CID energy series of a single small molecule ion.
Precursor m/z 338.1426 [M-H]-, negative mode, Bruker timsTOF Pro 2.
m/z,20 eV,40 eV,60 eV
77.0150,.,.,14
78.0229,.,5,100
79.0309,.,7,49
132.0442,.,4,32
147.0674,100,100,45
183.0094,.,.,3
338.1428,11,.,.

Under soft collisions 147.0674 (C7H7N4-) leads; under hard collisions 78.0229 (C4H2N2-) leads.
- What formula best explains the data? C18H18FN5O
- Give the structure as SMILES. Cc1nc2ccc(NC(=O)NC3CC(c4cccc(F)c4)C3)cn2n1
